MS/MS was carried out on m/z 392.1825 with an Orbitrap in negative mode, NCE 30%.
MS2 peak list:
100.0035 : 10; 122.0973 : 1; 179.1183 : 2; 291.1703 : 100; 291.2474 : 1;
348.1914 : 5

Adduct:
[M-H]-
Formulas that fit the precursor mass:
C19H27N3O6 (-0.5 ppm), C21H32NO2PS (+1.6 ppm), C25H25F2NO (-1.6 ppm), C20H23N7O2 (-3.9 ppm); 39 CHNOPSFCl formulas within 5 ppm
What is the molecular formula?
C19H27N3O6
What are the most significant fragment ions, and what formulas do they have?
348.1914 C18H26N3O4-; 291.1703 C16H23N2O3-; 100.0035 C3H2NO3-
What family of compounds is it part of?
Amino acids, peptides, and analogues
Structure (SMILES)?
O=C(O)CNC(=O)C1C(=O)N(C2CCCCC2)C(=O)N(C2CCCCC2)C1=O
Exam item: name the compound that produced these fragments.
Daprodustat
